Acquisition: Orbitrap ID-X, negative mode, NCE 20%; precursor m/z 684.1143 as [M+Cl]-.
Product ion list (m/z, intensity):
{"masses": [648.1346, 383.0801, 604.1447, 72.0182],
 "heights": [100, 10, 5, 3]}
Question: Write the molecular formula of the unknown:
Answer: C31H25F2N5O7S
Question: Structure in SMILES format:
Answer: Fc1cc(F)cc(Oc2cc(Nc3c(S(=O)(=O)NC4CC4)cnc4cc(-c5cnc(OC)nc5OC)ccc34)cc(C(=O)O)c2)c1
